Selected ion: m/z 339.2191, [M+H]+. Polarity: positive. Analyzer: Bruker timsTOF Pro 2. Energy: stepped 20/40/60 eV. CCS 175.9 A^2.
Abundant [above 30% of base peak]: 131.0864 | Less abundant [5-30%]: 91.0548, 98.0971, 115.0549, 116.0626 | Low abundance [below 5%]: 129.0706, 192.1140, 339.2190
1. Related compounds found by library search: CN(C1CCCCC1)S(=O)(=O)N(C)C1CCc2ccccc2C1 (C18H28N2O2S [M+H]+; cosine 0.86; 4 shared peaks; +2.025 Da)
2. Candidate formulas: C10H27FN10S (-2.0 ppm), C19H31ClN2O (-2.0 ppm), C20H26N4O (+3.4 ppm), C12H30N6O3S (+5.4 ppm), C17H32F2O2S (+8.0 ppm); 24 CHNOPSFCl formulas within 10 ppm
3. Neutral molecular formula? C20H26N4O
4. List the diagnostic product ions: 91.0548 = benzyl/tropylium
5. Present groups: urea; benzene ring; piperidine; pyrazole
6. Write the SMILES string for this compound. O=C(NCc1ccc(C2CC2)cc1)N1CCC(Cn2cccn2)CC1
7. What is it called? N-[(4-cyclopropylphenyl)methyl]-4-[(1H-pyrazol-1-yl)methyl]piperidine-1-carboxamide
